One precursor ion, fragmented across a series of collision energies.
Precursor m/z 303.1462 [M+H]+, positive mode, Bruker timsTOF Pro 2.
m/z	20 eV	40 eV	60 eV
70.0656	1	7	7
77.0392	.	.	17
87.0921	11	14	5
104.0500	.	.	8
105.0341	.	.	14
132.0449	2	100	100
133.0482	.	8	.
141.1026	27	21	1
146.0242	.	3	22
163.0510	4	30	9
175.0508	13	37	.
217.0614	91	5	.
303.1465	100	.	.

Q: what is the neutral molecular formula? C15H18N4O3. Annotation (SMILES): NC1CCN(C(=O)CCn2c(=O)[nH]c(=O)c3ccccc32)C1.
